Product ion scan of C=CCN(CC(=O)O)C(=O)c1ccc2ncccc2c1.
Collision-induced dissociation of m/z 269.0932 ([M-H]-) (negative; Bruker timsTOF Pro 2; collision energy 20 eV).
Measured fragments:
96.045 187 C5H6NO-, 128.050 700 C9H6N-, 142.066 450, 155.061 33 C10H7N2-, 168.082 53, 170.061 169 C11H8NO-, 182.049 187 C11H6N2O-, 184.064 48 C11H8N2O-, 197.072 48 C12H9N2O-, 197.109 392 C13H13N2-, 207.093 175 C14H11N2-, 210.079 52 C13H10N2O-, 211.088 39 C13H11N2O-, 223.088 351 C14H11N2O-, 225.103 999 C14H13N2O-, 269.093 233 C15H13N2O3-
